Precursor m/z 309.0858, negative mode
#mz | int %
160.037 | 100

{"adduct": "[M-H]-", "neutral_mass": "310.0929", "formula": "C15H13F3N2O2", "smiles": "C(COC(=O)Nc1cccc(C(F)(F)F)c1)c1ccccn1", "instrument": "Orbitrap ID-X", "collision_energy": "NCE 15"}
